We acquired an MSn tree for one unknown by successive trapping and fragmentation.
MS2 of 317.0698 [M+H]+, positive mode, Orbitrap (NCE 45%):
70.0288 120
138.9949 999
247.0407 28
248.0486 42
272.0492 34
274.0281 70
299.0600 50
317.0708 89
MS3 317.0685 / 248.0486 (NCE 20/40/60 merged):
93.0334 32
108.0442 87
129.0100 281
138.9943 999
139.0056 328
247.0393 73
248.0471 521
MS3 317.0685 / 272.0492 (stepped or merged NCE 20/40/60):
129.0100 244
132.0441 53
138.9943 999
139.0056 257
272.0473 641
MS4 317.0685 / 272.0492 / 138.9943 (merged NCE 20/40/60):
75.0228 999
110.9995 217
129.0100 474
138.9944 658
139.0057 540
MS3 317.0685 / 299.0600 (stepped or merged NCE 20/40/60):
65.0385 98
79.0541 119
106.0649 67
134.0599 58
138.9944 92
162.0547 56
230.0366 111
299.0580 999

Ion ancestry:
C16H14ClN2O3+, minus C3H3NO gives C13H11ClNO2+
C16H14ClN2O3+, minus CH3NO gives C15H11ClNO2+, minus C8H7NO gives C7H4ClO+
C16H14ClN2O3+, minus H2O gives C16H12ClN2O2+
{"formula": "C16H13ClN2O3", "smiles": "c1ccc(Cl)cc1C(=O)Nc1ccc2c(c1)C(=O)NCCO2"}
